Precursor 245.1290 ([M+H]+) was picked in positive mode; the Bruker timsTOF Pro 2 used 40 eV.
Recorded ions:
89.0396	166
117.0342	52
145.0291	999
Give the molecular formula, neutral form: C14H16N2O2. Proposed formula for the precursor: C14H17N2O2+. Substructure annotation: amide; secondary amine; benzene ring; piperazine; furan. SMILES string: c12ccccc1c(C(=O)N1CCNC(C)C1)co2.
